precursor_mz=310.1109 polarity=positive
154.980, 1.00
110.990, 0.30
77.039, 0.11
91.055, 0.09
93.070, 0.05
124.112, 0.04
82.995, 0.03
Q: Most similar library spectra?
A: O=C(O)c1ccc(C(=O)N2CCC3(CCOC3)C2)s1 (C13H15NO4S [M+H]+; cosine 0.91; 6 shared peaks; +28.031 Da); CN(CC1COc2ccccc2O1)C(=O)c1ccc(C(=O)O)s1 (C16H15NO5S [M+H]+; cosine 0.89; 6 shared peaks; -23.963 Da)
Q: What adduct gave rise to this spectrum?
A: [M+H]+
Q: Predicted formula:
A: C15H19NO4S
Q: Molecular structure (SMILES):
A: COC1CC(N(C)C(=O)c2ccc(C(=O)O)s2)C12CCC2
Q: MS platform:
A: Bruker timsTOF Pro 2
Q: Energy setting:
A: 40 eV
Q: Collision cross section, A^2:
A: 171.1
